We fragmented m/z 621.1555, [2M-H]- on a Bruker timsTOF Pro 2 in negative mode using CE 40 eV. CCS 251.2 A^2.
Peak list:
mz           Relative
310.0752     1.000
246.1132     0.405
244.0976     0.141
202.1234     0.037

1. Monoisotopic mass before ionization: 311.0827
2. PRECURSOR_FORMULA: C28H33N2O10S2-
3. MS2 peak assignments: 310.0752 C14H16NO5S-, 246.1132 C14H16NO3-, 244.0976 C14H14NO3-, 202.1234 C13H16NO-
4. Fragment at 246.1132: C14H16NO3-
5. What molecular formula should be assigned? C14H17NO5S
6. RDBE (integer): 7
7. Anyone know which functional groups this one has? carboxylic acid; amide; benzene ring
8. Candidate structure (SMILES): O=C(O)c1cccc(CCNC(=O)C2CCS(=O)(=O)C2)c1
